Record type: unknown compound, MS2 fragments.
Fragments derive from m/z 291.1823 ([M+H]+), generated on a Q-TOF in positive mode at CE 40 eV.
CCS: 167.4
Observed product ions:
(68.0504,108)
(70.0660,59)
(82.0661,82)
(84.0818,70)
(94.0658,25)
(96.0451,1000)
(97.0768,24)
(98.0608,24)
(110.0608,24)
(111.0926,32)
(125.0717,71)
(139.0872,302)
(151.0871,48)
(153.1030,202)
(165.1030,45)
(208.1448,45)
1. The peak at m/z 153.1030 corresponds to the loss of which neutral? C7H10N2O
2. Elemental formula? C15H22N4O2
3. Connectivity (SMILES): Cc1cc(CN2CCCN(Cc3cc(C)no3)CC2)on1
